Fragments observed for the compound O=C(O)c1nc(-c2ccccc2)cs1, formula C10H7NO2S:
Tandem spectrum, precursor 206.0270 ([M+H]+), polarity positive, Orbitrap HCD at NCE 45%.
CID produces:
> 30 % | 160.0215
5–30 % | 89.0386,116.0495,133.0107,151.0212,159.0137,206.0271
